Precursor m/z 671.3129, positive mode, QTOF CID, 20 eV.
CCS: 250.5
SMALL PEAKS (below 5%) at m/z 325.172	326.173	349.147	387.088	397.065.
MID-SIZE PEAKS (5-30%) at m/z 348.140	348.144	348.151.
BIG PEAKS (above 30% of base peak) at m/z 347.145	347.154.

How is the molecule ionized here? [2M+Na]+. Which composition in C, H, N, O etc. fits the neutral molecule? C15H24N4O2S.
